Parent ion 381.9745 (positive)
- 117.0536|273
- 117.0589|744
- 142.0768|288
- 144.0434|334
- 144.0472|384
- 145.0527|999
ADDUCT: [M+H]+
FORMULA: C15H12BrNO4S
GROUPS: carboxylic acid, aniline nitrogen, sulfonamide, benzene ring, aryl bromide
SMILES: c12cccc(C(=O)O)c1N(S(=O)(=O)c1ccc(Br)cc1)CC2
NAME: 1-(4-bromobenzenesulfonyl)-2,3-dihydro-1H-indole-7-carboxylic acid
INSTRUMENT: Bruker timsTOF Pro 2
COLLISION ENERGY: 60 eV
CCS: 247.5
